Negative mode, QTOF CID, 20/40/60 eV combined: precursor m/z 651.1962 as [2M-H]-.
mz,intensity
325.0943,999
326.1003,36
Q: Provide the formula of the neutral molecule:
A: C11H17F3N4O2S
